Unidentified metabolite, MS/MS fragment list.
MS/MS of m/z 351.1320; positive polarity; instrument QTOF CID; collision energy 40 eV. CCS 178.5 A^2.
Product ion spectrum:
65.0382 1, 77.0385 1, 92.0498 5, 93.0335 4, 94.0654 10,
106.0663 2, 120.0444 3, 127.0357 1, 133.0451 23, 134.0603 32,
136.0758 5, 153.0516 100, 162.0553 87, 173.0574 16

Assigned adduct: [M+H]+. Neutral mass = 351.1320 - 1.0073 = 350.1247 Da.
Taking C18H17F3N2O2 from the 88 candidates at 10 ppm (+1.5 ppm error, RDBE 10).
Identify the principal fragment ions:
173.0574 C9H8F3+, loss of C9H10N2O2
162.0553 C9H8NO2+, loss of C9H10F3N
153.0516 C9H7F2+, loss of C9H11FN2O2
134.0603 C8H8NO+, loss of C10H10F3NO
133.0451 C9H6F+, loss of C9H12F2N2O2
Fragment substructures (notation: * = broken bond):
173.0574 *CCc1ccc(C(F)(F)F)cc1
162.0553 *C(=O)c1cccc(NC(C)=O)c1
134.0603 *c1cccc(NC(C)=O)c1
The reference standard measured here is 3-acetamido-N-{2-[4-(trifluoromethyl)phenyl]ethyl}benzamide, C18H17F3N2O2, CC(=O)Nc1cccc(C(=O)NCCc2ccc(C(F)(F)F)cc2)c1.
